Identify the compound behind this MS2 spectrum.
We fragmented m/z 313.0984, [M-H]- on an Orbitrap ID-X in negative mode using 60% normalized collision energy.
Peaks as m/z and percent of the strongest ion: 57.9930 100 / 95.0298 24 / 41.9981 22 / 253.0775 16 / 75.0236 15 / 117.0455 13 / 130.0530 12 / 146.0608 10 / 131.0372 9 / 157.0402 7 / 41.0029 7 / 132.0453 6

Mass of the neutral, [M-H]- basis: 313.0984 + 1.0073 = 314.1057 Da
Formula: C17H15FN2O3, -3.2 ppm, RDBE 11 (one of 28 candidates at 5 ppm).
Fragment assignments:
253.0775 C15H10FN2O-, loss of C2H4O2
130.0530 C8H6N2-, loss of C9H8FO3
117.0455 C7H5N2-, loss of C10H9FO3
95.0298 C6H4F-, loss of C11H10N2O3
75.0236 C6H3-, loss of C11H11FN2O3
57.9930 CNO2-, loss of C16H14FNO
41.9981 CNO-, loss of C16H14FNO2; cyanate
The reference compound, Cn1cc(C=CC(=O)c2cccc(F)c2)cc1C=CC(=O)NO, has the formula C17H15FN2O3.
